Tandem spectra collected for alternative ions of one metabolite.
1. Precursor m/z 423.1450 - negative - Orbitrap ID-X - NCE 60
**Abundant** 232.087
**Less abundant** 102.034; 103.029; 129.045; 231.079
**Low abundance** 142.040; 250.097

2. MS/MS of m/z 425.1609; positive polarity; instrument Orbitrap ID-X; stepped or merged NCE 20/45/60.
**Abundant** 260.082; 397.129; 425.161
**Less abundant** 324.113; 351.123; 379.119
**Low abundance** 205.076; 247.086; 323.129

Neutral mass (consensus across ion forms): 424.1523 from 423.1450 as [M-H]-, 424.1536 from 425.1609 as [M+H]+
{"formula": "C25H20N4O3", "fragments": "from the [M+H]+ precursor, 397.129 C23H17N4O3+, 379.119 C23H15N4O2+, 351.123 C22H15N4O+, 260.082 C16H10N3O+", "smiles": "CCOC(=O)c1cccc(NC(=O)c2cnc(-c3ccccc3)nc2-c2ccncc2)c1", "name": "ETHYL 3-[2-PHENYL-4-(PYRIDIN-4-YL)PYRIMIDINE-5-AMIDO]BENZOATE"}
